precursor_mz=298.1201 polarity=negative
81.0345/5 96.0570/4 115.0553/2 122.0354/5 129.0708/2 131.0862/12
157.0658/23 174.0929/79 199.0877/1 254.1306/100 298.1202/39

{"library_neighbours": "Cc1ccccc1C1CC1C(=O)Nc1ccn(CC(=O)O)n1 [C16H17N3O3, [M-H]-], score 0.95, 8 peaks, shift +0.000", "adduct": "[M-H]-", "neutral_mass": "299.1270", "formula": "C16H17N3O3", "precursor_ion": "C16H16N3O3-", "groups": "carboxylic acid; amide; benzene ring; pyrazole", "smiles": "Cc1ccccc1C1(C(=O)Nc2ccn(CC(=O)O)n2)CC1", "instrument": "Bruker timsTOF Pro 2", "collision_energy": "20/40/60 eV combined", "ccs": "183.2"}
